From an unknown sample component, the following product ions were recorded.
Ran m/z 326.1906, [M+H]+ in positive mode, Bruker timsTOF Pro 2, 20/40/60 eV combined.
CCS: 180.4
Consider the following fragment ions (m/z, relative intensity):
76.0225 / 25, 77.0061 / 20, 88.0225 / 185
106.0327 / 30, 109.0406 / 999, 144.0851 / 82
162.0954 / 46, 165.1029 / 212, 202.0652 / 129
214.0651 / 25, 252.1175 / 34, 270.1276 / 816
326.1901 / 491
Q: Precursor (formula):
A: C16H28N3O2S+
Q: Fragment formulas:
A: 270.1276 C12H20N3O2S+; 165.1029 C9H13N2O+; 144.0851 C7H14NS+; 109.0406 C5H5N2O+; 88.0225 C3H6NS+
Q: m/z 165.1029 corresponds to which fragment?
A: C9H13N2O+
Q: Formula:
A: C16H27N3O2S
Q: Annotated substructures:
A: amide, pyrazole
Q: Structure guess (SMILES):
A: Cc1nn(C(C)(C)C)cc1C(=O)N1CCS(=O)C(C)(C)CC1
Q: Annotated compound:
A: 4-(1-tert-butyl-3-methyl-1H-pyrazole-4-carbonyl)-7,7-dimethyl-1lambda4,4-thiazepan-1-one
